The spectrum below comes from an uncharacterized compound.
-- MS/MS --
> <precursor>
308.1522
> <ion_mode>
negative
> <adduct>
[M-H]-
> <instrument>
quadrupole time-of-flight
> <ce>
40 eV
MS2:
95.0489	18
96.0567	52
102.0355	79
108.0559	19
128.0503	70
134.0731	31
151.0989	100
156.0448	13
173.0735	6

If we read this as [M-H]-, the neutral should be 308.1522 + 1.0073 = 309.1595 Da.
The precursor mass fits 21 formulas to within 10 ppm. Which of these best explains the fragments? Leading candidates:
C17H19N5O +1.7 ppm, 100%
C14H20FN5O2 -2.0 ppm, 100%
C15H24N3O2P -3.7 ppm, 100%
C14H23N5OS -9.2 ppm, 100%
Rather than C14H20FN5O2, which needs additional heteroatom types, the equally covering C17H19N5O is selected (+1.7 ppm, RDBE 11).
Peak-by-peak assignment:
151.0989 C7H11N4-, loss of C10H7NO
134.0731 C7H8N3-, loss of C10H10N2O
128.0503 C9H6N-, loss of C8H12N4O
102.0355 C7H4N-, loss of C10H14N4O
96.0567 C4H6N3-, loss of C13H12N2O
Interpreted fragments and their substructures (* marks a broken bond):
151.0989 *NC1CCc2nnc(C)n2C1
134.0731 *C1CCc2nnc(C)n2C1
128.0503 *CCc1ccc(C#N)cc1
102.0355 *c1ccc(C#N)cc1
Formula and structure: C17H19N5O; Cc1nnc2n1CC(NC(=O)CCc1ccc(C#N)cc1)CC2
